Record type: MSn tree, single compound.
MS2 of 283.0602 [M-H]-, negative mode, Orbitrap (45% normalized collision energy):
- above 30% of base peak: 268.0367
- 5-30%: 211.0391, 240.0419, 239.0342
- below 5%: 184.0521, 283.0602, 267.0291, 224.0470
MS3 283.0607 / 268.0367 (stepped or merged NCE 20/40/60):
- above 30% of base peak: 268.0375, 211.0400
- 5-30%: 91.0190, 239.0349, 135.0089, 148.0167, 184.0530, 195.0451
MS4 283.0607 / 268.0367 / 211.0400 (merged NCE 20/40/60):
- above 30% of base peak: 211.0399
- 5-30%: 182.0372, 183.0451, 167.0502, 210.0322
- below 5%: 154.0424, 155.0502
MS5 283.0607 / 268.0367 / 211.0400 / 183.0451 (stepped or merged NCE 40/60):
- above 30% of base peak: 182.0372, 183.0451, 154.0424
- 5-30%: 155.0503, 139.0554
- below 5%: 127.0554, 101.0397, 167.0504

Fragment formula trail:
C16H11O5-, minus CH3 gives C15H8O5-
formula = C16H12O5
class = Phenylpropanoids and polyketides / Isoflavonoids
np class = Shikimates and Phenylpropanoids > Isoflavonoids > Isoflavones
smiles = COc1cc(-c2coc3cc(O)ccc3c2=O)ccc1O
name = 3'-Methoxydaidzein
